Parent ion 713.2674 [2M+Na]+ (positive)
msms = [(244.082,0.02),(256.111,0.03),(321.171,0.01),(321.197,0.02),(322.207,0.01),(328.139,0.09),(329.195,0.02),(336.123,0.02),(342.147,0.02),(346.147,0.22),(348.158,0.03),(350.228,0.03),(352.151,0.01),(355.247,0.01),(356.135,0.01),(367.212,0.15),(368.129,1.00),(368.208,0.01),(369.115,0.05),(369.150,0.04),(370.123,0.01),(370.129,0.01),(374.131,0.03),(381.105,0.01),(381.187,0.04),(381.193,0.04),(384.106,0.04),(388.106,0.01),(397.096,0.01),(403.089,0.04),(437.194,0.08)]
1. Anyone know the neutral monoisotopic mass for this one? 345.1399
2. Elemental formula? C19H23NO3S
3. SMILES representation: CC(C)c1ccc(S(=O)(=O)N2CC(O)CC2c2ccccc2)cc1
4. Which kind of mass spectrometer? Bruker timsTOF Pro 2
5. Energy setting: stepped 20/40/60 eV
6. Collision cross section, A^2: 261.2
